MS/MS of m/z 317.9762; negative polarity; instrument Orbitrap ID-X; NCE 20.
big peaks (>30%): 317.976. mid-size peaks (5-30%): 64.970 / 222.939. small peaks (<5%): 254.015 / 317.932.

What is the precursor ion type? [M-H]-. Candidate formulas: C9H4F6NO3P (+0.6 ppm), C12H11Cl2NO3S (-0.6 ppm), C9H6ClN3O8 (-2.7 ppm), C9H12Cl2FNO4S (-4.2 ppm), C6H6ClF3N5O3P (-4.4 ppm); 37 CHNOPSFCl formulas within 5 ppm. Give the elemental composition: C12H11Cl2NO3S. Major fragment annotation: 222.939 C7H5Cl2O2S-; 64.970 HO2S-. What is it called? [(4,5-dichloro-2-methylphenyl)sulfonyl](2-furylmethyl)amine. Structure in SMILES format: Cc1cc(Cl)c(Cl)cc1S(=O)(=O)NCc1ccco1.
